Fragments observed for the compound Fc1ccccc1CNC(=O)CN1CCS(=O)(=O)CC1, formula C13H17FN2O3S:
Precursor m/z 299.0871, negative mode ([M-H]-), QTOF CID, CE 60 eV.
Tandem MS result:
131.0375 ... 15% [C8H5NO-] / 107.0501 ... 27% / 102.0347 ... 14% [C7H4N-] / 95.0303 ... 100% [C6H4F-] / 90.9863 ... 6% [C2H3O2S-] / 78.9861 ... 45% [CH3O2S-] / 75.0234 ... 41% [C6H3-] / 63.9631 ... 26% [O2S-]
